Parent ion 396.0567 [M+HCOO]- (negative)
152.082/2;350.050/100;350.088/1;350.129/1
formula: C15H18BrN3O2
neutral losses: CH2O2 (formic acid from the adduct) to 350.050
smiles: CCCc1cc(C(=O)NCC(O)c2cccc(Br)c2)n[nH]1
instrument: Orbitrap ID-X
collision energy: NCE 15
